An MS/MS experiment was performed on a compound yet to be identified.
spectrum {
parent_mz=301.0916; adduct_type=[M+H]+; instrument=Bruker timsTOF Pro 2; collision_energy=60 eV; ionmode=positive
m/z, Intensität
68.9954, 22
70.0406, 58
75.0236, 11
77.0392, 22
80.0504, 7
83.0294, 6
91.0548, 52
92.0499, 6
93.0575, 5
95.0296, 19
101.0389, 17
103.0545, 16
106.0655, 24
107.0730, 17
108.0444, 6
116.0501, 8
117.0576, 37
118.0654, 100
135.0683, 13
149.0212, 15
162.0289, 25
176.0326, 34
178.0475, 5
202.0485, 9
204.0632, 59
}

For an [M+H]+ ion, the uncharged species has mass 301.0916 - 1.0073 = 300.0843 Da.
We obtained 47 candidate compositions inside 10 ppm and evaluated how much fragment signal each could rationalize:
C13H15F2N2O2P +1.3 ppm, 98%
C12H11F3N4O2 +3.0 ppm, 100%
C10H8N10O2 +3.8 ppm, 96%
C14H12N4O4 -5.1 ppm, 96%
C7H12ClF3N8 +5.9 ppm, 98%
Best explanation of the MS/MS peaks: C12H11F3N4O2 (+3.0 ppm, RDBE 8).
Annotated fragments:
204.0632 C9H9F3NO+, loss of C3H3N3O
176.0326 C7H5F3NO+, loss of C5H7N3O
118.0654 C8H8N+, loss of C4H4F3N3O2
70.0406 C2H4N3+, loss of C10H8F3NO2
68.9954 CF3+, loss of C11H12N4O2
Substructure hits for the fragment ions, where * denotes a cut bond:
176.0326 *Nc1ccc(OC(F)(F)F)cc1
70.0406 *n1cncn1
68.9954 *C(F)(F)F
So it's CC(C(=O)Nc1ccc(OC(F)(F)F)cc1)n1cncn1, which fits C12H11F3N4O2.
